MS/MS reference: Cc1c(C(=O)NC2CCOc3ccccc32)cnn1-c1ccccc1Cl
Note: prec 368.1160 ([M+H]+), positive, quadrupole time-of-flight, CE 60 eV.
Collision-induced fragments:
tall (> 30 %): 105.0702 / 111.0002 / 152.0265
medium (5–30 %): 130.0654 / 131.0730 / 133.0651 / 139.0067 / 156.0686 / 158.0839 / 184.0638 / 193.0532 / 219.0322
CCS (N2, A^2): 274.8
